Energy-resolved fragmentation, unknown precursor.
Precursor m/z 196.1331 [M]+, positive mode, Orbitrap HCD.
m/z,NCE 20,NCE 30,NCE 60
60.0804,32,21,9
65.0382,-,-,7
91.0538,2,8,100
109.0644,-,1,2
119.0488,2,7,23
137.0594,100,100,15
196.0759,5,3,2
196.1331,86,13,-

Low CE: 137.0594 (C8H9O2+) most intense. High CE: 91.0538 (C7H7+) most intense.
- List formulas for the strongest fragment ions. 137.0594 C8H9O2+; 119.0488 C8H7O+; 91.0538 C7H7+; 60.0804 C3H10N+
- Suggest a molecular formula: C11H18NO2+
- Give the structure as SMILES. C[N+](C)(C)CCc1ccc(O)c(O)c1
- Proper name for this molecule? Coryneine
